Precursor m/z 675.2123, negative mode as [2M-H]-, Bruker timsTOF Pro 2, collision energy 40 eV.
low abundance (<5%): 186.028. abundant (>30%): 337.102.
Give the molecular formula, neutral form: C14H13F3N6O
Enter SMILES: N#Cc1ccc(C(F)(F)F)nc1N1CCC(c2nc(=O)[nH][nH]2)CC1
